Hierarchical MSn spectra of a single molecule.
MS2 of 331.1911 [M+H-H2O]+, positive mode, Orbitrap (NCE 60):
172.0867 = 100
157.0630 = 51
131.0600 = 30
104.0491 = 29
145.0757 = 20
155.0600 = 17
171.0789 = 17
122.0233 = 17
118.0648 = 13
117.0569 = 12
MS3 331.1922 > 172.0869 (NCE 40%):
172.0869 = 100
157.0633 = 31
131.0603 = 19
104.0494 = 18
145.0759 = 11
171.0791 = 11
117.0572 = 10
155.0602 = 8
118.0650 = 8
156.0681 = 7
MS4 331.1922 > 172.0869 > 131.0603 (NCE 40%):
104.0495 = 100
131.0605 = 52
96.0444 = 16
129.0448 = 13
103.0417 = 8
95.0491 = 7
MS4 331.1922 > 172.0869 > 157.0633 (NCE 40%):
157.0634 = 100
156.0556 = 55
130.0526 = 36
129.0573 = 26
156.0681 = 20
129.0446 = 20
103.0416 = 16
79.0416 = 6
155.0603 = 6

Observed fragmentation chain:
C21H23N4+ -(C11H13N)-> C10H10N3+ -(C2H3N)-> C8H7N2+
C21H23N4+ -(C11H13N)-> C10H10N3+ -(CH3)-> C9H7N3+
Question: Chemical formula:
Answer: C21H24N4O
Question: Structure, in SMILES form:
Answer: Cn1cc(CNCC2(O)CCCc3ccccc32)c(-c2ccncc2)n1
